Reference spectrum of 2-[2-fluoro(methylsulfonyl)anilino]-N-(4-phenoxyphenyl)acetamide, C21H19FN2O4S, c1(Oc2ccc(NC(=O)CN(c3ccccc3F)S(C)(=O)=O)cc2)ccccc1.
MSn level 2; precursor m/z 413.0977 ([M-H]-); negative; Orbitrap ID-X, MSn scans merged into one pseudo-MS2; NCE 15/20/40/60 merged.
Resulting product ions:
       MZ Abundance assignment
=============================
 143.0615       100
 208.0641        80
  78.9855        55   CH3O2S-
 285.1031        37 C19H13N2O-
 117.0459        28
 335.1202        23 C20H16FN2O2-
 184.0759        13
 107.0370        12   C6H5NO-
